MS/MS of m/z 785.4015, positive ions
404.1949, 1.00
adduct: [2M+Na]+
neutral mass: 381.2052
formula: C22H27N3O3
instrument: Bruker timsTOF Pro 2
collision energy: stepped 20/40/60 eV
ccs: 283.2
